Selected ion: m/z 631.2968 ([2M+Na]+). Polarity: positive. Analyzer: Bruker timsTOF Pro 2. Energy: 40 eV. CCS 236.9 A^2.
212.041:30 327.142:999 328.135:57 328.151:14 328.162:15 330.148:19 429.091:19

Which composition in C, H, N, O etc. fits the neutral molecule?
C15H20N4O3
Rings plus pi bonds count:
8
